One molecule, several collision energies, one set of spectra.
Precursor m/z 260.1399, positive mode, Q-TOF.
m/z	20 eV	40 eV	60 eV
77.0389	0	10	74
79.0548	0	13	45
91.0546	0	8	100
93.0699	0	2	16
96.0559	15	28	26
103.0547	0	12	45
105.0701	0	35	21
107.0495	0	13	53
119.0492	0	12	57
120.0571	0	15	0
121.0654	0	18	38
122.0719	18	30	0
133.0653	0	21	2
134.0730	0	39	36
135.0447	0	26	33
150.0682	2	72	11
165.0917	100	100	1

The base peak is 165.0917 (C10H13O2+) when the collision energy is low and 91.0546 (C7H7+) when it is high.
Q: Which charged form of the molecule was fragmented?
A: [M+H]+
Q: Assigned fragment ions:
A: 165.0917 C10H13O2+, 135.0447 C8H7O2+, 133.0653 C9H9O+, 122.0719 C6H8N3+, 121.0654 C8H9O+, 120.0571 C6H6N3+, 119.0492 C8H7O+, 107.0495 C7H7O+
Q: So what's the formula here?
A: C14H17N3O2
Q: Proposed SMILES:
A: COc1ccc(C(C)Nc2ncccn2)cc1OC
